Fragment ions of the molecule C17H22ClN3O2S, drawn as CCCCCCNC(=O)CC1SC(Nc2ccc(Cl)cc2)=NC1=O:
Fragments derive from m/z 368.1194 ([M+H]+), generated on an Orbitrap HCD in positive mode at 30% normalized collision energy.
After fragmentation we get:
- over 30%: 182.117,187.009,266.999
- 5 to 30%: 85.101,98.023,102.127,128.026,239.004
- up to 5%: 57.069,86.989,169.982,216.105,266.015,351.093
